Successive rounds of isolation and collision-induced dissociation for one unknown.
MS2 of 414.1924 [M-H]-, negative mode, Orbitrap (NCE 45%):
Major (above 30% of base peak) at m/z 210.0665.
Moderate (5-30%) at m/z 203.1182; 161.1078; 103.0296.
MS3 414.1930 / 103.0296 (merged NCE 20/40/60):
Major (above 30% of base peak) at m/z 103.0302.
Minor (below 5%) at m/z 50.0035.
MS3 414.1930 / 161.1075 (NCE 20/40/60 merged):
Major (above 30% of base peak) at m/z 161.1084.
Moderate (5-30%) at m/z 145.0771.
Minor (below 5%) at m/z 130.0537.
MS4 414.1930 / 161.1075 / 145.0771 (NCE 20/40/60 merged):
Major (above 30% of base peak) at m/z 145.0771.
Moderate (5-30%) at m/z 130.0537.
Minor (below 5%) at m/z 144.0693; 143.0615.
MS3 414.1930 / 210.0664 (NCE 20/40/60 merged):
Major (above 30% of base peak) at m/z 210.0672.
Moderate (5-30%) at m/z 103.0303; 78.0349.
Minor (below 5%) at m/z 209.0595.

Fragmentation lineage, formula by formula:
C24H24N5O2-, minus C18H21N3O2 gives C6H3N2-
C24H24N5O2-, minus C14H11N3O2 gives C10H13N2-, minus CH4 gives C9H9N2-
C24H24N5O2-, minus C12H16N2O gives C12H8N3O-
{"formula": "C24H25N5O2", "smiles": "CC(=O)N1CC(C)(C)c2ccc(NC(=O)c3cccnc3NCc3ccncc3)cc21"}
